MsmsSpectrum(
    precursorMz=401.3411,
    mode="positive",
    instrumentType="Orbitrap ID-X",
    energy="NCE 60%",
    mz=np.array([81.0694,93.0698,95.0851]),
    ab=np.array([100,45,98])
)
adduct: [M+H]+
formula: C27H44O2
rdbe: 6
class: Lipids and lipid-like molecules > Steroids and steroid derivatives
groups: ketone; alcohol; steroid-type tetracycle
smiles: CC(C)CCCC(C)C1CCC2C3C(=O)C=C4CC(O)CCC4(C)C3CCC12C
name: 7-Ketocholesterol
